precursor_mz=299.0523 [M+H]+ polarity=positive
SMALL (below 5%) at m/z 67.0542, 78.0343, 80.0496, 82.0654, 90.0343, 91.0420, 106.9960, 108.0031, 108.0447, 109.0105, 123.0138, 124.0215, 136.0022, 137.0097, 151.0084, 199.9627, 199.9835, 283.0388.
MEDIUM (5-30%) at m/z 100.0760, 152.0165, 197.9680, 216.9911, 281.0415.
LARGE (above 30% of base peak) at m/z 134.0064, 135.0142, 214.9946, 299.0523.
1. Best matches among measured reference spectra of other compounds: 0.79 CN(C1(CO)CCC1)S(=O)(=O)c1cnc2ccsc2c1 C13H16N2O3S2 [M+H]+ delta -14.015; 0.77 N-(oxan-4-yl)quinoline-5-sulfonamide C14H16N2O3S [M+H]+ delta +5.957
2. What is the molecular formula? C12H14N2O3S2
3. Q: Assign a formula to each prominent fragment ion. 214.9946 C7H7N2O2S2+, 197.9680 C7H4NO2S2+, 135.0142 C7H5NS+, 134.0064 C7H4NS+, 100.0760 C5H10NO+
4. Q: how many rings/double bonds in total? 7
5. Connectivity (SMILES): O=S(=O)(NC1CCCC1O)c1cnc2ccsc2c1
6. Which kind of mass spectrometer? Bruker timsTOF Pro 2
7. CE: 20/40/60 eV combined
8. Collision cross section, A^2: 165.7
